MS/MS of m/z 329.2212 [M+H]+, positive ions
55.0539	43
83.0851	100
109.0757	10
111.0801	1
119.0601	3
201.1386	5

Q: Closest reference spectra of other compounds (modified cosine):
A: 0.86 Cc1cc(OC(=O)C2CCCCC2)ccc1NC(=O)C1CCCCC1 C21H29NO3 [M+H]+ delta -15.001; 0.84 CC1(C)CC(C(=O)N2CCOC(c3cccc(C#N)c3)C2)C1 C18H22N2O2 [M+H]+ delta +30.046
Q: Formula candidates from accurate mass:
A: C20H28N2O2 (-3.5 ppm), C11H30FN6O2P (-3.9 ppm), C18H27F3N2 (+3.9 ppm); 10 CHNOPSFCl formulas within 5 ppm
Q: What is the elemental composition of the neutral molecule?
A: C20H28N2O2
Q: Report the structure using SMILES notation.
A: O=C(Nc1ccccc1NC(=O)C1CCCCC1)C1CCCCC1
Q: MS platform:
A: Orbitrap ID-X
Q: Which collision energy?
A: NCE 60
